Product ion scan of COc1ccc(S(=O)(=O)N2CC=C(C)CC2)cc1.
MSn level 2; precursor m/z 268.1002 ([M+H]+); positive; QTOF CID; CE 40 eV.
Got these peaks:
<pre>
(107.0500 : 100) <C7H7O+>
(77.0388 : 94) <C6H5+>
(123.0451 : 48)
(92.0261 : 44) <C6H4O+>
(171.0113 : 27) <C7H7O3S+>
(79.0546 : 12) <C6H7+>
(95.0489 : 3) <C6H7O+>
</pre>
Collision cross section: 155.6
